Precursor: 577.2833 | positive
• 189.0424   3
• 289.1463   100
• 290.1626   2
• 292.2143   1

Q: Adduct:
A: [2M+H]+
Q: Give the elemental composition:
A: C15H17FN4O
Q: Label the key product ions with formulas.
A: 289.1463 C15H18FN4O+
Q: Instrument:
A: Bruker timsTOF Pro 2
Q: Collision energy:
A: 20 eV
Q: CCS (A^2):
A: 246.6
